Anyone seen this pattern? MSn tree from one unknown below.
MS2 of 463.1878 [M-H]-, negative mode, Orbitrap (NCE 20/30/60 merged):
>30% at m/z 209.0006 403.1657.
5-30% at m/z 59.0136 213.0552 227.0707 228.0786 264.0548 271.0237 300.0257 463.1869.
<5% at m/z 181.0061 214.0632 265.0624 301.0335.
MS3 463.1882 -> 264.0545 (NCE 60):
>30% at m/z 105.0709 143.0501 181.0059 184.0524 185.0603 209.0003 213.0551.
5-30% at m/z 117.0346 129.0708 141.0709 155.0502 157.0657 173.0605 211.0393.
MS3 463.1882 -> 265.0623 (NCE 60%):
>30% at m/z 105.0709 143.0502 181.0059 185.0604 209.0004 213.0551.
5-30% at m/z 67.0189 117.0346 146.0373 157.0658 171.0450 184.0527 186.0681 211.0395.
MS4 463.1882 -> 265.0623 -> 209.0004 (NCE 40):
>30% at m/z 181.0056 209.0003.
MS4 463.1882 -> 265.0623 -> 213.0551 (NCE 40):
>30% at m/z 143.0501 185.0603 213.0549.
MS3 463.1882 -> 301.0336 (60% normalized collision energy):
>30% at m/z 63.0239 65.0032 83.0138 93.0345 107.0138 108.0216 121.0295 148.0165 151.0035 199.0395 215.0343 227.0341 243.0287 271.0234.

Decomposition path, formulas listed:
C25H32ClO6- -(C11H19O3)-> C14H13ClO3-
C25H32ClO6- -(C11H18O3)-> C14H14ClO3- -(C4H8)-> C10H6ClO3-
C25H32ClO6- -(C11H18O3)-> C14H14ClO3- -(CH5Cl)-> C13H9O3-
- From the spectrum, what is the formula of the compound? C25H33ClO6
- SMILES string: CC1CCC(=O)C(C)C1(C)CC(OC(C)=O)C(C)=CCc1c(O)c(Cl)c(C)c(C=O)c1O
